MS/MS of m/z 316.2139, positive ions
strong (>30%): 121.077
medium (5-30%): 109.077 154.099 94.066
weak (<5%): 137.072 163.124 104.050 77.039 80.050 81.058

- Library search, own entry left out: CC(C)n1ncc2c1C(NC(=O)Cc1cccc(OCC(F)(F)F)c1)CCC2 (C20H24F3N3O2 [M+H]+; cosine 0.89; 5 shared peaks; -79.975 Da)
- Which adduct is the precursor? [M+H]+
- MolecularFormula: C17H25N5O
- Precursor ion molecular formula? C17H26N5O+
- Predicted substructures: amide, pyrazole
- Structural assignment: Cc1n[nH]c(C)c1CC(=O)NC1CCCc2cnn(C(C)C)c21
- What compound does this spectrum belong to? 2-(3,5-dimethyl-1H-pyrazol-4-yl)-N-[1-(propan-2-yl)-4,5,6,7-tetrahydro-1H-indazol-7-yl]acetamide
- MS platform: Bruker timsTOF Pro 2
- Energy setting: 40 eV
- CCS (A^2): 176.3
